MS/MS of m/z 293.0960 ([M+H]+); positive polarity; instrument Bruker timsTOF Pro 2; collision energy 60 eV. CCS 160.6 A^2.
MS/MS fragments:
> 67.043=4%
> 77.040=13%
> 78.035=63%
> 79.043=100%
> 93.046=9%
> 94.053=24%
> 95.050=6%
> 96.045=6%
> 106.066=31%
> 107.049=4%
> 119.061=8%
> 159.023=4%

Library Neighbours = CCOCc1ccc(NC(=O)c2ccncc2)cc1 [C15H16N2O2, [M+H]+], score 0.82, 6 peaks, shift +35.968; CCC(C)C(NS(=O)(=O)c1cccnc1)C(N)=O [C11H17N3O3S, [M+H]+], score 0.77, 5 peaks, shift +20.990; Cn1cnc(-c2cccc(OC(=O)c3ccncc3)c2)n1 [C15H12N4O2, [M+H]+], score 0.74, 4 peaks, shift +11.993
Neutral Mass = 292.0882
Formula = C14H16N2O3S
Precursor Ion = C14H17N2O3S+
Fragments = 159.023 C5H7N2O2S+; 107.049 C7H7O+; 106.066 C7H8N+; 95.050 C6H7O+; 79.043 C5H5N+; 78.035 C5H4N+; 77.040 C6H5+
Smiles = CC(CNS(=O)(=O)c1cccnc1)Oc1ccccc1
